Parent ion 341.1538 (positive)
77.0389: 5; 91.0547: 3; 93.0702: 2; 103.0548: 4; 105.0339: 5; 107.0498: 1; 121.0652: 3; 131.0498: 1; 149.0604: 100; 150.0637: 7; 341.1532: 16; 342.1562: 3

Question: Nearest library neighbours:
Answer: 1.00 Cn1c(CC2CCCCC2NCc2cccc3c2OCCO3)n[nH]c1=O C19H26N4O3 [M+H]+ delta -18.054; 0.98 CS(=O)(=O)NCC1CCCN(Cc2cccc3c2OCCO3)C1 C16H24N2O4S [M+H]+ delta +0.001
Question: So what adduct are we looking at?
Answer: [M+H]+
Question: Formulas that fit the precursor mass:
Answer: C16H24N2O4S (+2.5 ppm), C15H26ClFO5 (+3.7 ppm), C15H27Cl2FN2O (-5.7 ppm); 59 CHNOPSFCl formulas within 10 ppm
Question: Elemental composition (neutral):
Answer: C16H24N2O4S
Question: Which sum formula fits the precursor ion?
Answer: C16H25N2O4S+
Question: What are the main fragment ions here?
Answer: 149.0604 C9H9O2+; 105.0339 C7H5O+; 103.0548 C8H7+; 91.0547 C7H7+; 77.0389 C6H5+
Question: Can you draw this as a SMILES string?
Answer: CC1CN(S(C)(=O)=O)CCC1NCc1cccc2c1OCCO2
Question: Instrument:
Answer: Bruker timsTOF Pro 2
Question: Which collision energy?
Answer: stepped 20/40/60 eV
Question: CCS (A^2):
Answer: 174.3
